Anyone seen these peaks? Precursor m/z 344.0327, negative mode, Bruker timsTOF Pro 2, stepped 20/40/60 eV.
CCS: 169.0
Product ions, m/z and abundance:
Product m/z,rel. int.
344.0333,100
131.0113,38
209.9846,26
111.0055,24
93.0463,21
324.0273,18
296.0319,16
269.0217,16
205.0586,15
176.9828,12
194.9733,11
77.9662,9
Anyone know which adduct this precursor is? [M-H]-
Which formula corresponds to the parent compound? C13H10F3N3O3S
Functional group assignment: amide, sulfonamide, benzene ring, pyridine, aryl fluoride
Translate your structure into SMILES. O=C(CNS(=O)(=O)c1cc(F)c(F)cc1F)Nc1cccnc1
